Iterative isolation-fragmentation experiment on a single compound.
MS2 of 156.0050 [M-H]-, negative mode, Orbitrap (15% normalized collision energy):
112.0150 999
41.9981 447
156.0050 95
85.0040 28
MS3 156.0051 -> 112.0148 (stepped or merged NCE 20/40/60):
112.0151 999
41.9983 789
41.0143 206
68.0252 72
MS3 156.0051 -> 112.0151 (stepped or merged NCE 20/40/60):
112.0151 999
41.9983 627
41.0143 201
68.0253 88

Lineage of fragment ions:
C4H2N3O4- -(CO2)-> C3H2N3O2-
C4H2N3O4- -(CO2)-> C3H2N3O2-
- Which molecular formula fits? C4H3N3O4
- Tentative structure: O=C(O)c1nc(=O)[nH]c(=O)[nH]1
- Name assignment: Oxonic Acid
